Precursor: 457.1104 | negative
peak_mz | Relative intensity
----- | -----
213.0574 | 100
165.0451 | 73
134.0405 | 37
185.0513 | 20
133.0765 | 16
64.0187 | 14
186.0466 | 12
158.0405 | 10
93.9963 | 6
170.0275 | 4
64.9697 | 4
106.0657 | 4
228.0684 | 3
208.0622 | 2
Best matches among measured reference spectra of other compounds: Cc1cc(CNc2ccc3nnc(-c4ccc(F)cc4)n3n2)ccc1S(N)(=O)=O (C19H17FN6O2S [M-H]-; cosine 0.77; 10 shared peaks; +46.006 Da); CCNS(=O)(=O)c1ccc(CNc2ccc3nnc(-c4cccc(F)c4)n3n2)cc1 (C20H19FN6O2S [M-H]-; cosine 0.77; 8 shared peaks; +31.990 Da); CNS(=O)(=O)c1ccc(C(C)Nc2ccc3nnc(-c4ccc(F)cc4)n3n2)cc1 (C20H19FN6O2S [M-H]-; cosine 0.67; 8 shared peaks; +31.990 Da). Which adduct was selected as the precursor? [M+HCOO]-. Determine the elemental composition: C19H17FN6O2S. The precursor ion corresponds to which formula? C20H18FN6O4S-. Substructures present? sulfonamide; benzene ring; aryl fluoride. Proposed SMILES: CNS(=O)(=O)c1ccc(CNc2ccc3nnc(-c4ccccc4F)n3n2)cc1. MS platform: Orbitrap ID-X. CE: NCE 60.
